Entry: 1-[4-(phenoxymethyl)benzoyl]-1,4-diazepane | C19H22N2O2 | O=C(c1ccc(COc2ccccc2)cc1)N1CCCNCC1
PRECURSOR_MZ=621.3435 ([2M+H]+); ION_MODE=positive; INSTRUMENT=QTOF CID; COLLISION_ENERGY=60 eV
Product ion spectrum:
minor (up to 5%)	99.092
intermediate (5 to 30%)	183.081	268.134	311.175
dominant (over 30%)	211.076
